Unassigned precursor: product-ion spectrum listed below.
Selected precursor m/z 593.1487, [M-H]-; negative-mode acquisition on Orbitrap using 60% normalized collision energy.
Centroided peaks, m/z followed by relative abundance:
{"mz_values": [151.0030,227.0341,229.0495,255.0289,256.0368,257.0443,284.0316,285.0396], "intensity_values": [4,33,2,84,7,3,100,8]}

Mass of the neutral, [M-H]- basis: 593.1487 + 1.0073 = 594.1560 Da
Formula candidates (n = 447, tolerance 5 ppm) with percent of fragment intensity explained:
C31H30O10S 0.0 ppm, 100%
C25H29F3O13 -0.1 ppm, 100%
C27H30O15 -4.2 ppm, 100%
Tie-break: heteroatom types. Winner C27H30O15 (-4.2 ppm, RDBE 13); runner-up C31H30O10S needs more element kinds.
Interpreting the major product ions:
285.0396 C15H9O6-, loss of C12H20O9
284.0316 C15H8O6-, loss of C12H21O9
256.0368 C14H8O5-, loss of C13H21O10
255.0289 C14H7O5-, loss of C13H22O10
151.0030 C7H3O4-, loss of C20H26O11; flavonoid A-ring RDA ion (1,3A-)
These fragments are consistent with Kaempferol-3-glucorhamnoside, C27H30O15 (CC1OC(OC2C(Oc3c(-c4ccc(O)cc4)oc4cc(O)cc(O)c4c3=O)OC(CO)C(O)C2O)C(O)C(O)C1O).
Biosynthetic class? Shikimates and Phenylpropanoids / Flavonoids
